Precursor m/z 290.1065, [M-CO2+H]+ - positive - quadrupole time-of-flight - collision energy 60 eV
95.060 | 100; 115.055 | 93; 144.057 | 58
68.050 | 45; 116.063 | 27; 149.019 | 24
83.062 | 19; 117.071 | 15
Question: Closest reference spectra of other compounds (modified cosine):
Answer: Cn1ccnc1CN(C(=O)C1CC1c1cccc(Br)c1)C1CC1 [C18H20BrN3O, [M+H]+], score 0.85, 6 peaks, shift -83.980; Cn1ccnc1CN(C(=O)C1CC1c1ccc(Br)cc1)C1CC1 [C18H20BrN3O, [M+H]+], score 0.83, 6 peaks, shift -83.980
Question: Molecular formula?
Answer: C16H16ClN3O3
Question: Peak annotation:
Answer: 116.063 C9H8+, 115.055 C9H7+, 95.060 C5H7N2+, 83.062 C4H7N2+, 68.050 C4H6N+
Question: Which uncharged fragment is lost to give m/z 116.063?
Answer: C6H9ClN3O
Question: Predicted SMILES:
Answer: Cn1nccc1C(NC(=O)C1CC1c1ccccc1Cl)C(=O)O
Question: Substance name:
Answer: 2-{[2-(2-chlorophenyl)cyclopropyl]formamido}-2-(1-methyl-1H-pyrazol-5-yl)acetic acid
